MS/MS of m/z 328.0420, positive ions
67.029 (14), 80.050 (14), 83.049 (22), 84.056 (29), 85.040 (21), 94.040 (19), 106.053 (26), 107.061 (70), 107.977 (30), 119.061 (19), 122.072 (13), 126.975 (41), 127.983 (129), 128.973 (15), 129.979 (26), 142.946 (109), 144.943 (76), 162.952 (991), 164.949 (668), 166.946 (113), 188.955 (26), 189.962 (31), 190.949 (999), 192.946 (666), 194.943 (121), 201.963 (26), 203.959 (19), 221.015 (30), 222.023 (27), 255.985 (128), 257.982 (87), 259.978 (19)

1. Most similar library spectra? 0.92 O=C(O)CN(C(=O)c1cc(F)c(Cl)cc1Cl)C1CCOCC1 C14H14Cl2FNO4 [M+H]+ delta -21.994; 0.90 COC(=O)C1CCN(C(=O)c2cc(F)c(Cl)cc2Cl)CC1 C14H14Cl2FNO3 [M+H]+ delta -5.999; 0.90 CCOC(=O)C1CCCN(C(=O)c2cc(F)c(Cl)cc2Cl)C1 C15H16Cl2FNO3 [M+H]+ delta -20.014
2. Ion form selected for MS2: [M+H]+
3. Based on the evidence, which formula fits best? C14H12Cl2FN3O
4. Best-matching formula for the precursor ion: C14H13Cl2FN3O+
5. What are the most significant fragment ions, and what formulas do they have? 255.985 C10H5Cl2FN3+; 189.962 C7H3Cl2FN+; 162.952 C6H2Cl2F+; 127.983 C6H2ClF+; 126.975 C6HClF+; 107.061 C6H7N2+
6. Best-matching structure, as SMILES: O=C(Nc1nccn1CC1CC1)c1cc(F)c(Cl)cc1Cl
7. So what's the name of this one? 2,4-dichloro-N-[1-(cyclopropylmethyl)-1H-imidazol-2-yl]-5-fluorobenzamide
8. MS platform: Bruker timsTOF Pro 2
9. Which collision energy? 60 eV
10. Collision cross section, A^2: 168.6
